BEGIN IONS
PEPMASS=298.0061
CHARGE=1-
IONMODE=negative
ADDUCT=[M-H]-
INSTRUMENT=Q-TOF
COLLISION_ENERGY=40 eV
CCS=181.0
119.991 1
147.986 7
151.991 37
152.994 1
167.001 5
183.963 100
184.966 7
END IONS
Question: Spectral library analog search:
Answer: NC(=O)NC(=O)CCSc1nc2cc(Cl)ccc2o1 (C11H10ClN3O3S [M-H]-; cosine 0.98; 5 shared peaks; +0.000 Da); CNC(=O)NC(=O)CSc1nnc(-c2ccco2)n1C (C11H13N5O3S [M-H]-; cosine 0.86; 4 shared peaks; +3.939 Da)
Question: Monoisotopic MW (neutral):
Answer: 299.0131
Question: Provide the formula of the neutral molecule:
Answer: C11H10ClN3O3S
Question: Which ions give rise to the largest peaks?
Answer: 183.963 C7H3ClNOS-, 151.991 C7H3ClNO-, 147.986 C7H2NOS-
Question: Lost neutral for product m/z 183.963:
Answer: C4H6N2O2
Question: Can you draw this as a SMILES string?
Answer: NC(=O)NC(=O)CCSc1nc2ccc(Cl)cc2o1
